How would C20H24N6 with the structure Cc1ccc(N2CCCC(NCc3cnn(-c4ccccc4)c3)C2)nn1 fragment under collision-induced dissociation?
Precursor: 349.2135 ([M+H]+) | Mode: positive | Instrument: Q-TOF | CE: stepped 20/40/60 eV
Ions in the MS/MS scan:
77.0391 : 41 (C6H5+),
103.0548 : 27,
104.0497 : 20,
117.0576 : 31,
128.0500 : 78 (C9H6N+),
130.0664 : 87,
140.0497 : 20 (C10H6N+),
142.0532 : 37 (C9H6N2+),
156.0684 : 35 (C10H8N2+),
157.0763 : 1000 (C10H9N2+),
176.1198 : 21 (C10H14N3+),
191.1294 : 33 (C10H15N4+),
349.2134 : 307 (C20H25N6+)
